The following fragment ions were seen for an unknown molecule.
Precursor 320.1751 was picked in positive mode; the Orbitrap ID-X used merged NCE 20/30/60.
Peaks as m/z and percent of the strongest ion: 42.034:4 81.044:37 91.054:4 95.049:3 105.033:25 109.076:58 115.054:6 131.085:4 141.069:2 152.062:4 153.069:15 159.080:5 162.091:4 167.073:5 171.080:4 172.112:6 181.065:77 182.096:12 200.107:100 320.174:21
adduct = [M+H]+
formula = C20H21N3O
name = N-[(1-ethyl-1H-pyrazol-4-yl)methyl]-N-methylbiphenyl-4-carboxamide
smiles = CCn1cc(CN(C)C(=O)c2ccc(-c3ccccc3)cc2)cn1
